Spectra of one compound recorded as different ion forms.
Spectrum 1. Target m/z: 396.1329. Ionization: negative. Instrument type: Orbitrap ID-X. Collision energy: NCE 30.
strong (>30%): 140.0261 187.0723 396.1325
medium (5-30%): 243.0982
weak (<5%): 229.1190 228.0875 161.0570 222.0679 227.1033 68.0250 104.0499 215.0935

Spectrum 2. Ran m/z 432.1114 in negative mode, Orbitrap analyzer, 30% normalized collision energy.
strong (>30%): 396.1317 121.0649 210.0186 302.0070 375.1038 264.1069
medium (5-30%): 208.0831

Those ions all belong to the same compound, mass 397.1402 from 396.1329 as [M-H]-; 397.1420 from 432.1114 as [M+Cl]-.
What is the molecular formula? C19H20ClN7O
Give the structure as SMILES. Cc1ccc(NC(=O)C2CCCN(c3ccc(-n4cncn4)nn3)C2)c(Cl)c1
